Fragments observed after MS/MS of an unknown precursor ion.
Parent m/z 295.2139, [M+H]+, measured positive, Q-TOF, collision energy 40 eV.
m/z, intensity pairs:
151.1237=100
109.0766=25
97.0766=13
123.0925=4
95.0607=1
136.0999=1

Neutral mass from [M+H]+: 295.2139 - 1.0073 = 294.2066 Da.
Within 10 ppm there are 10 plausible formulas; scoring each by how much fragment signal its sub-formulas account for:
C8H26N10S +1.2 ppm, 9%
C15H26N4O2 +3.6 ppm, 100%
C10H24F2N8 -8.8 ppm, 10%
C8H23FN10O +8.8 ppm, 79%
Formula C15H26N4O2 matches the most product ion signal (+3.6 ppm, 5 rings plus double bonds).
The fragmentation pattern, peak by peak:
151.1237 C9H15N2+, loss of C6H12N2O2
123.0925 C7H11N2+, loss of C8H16N2O2
109.0766 C6H9N2+, loss of C9H18N2O2
97.0766 C5H9N2+, loss of C10H18N2O2
Substructures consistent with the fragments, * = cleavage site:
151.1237 *Cc1cn(C)nc1C(C)(C)C
97.0766 *Cc1cn(C)nc1*
Correct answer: CN(CCN1CCOC1=O)Cc1cn(C)nc1C(C)(C)C with formula C15H26N4O2
